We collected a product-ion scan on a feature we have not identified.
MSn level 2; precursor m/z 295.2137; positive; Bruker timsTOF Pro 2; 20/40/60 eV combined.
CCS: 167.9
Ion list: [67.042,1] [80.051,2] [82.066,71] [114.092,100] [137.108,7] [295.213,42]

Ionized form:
[M+H]+
Give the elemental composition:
C15H26N4O2
Putative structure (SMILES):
O=C(NCCc1c(C)nn(C)c1C)C1CC(OC)CN1C
